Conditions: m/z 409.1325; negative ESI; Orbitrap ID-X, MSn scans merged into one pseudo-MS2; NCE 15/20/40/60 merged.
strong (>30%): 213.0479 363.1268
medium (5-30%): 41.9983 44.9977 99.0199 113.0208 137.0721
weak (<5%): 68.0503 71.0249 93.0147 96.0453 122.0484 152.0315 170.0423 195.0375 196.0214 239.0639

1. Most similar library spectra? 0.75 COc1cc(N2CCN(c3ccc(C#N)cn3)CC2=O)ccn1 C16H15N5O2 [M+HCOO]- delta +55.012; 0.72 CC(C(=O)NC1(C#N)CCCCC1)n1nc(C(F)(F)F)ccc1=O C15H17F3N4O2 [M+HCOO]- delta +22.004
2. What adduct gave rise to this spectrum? [M+HCOO]-
3. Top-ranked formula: C17H18F2N4O3
4. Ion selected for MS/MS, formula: C18H19F2N4O5-
5. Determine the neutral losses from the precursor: CH2O2 (formic acid from the adduct) to 363.1268
6. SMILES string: Cc1noc(C2CCCN(C(=O)CNC(=O)c3ccc(F)c(F)c3)C2)n1
